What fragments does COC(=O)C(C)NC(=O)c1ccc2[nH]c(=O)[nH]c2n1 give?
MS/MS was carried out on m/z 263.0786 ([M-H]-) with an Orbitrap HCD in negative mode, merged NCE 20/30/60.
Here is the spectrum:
strong (>30%): 134.0355 203.0570 231.0524 263.0792
medium (5-30%): 41.9981 91.0297 107.0246 133.0277 187.0621 188.0461
weak (<5%): 50.0031 160.0511 216.0283
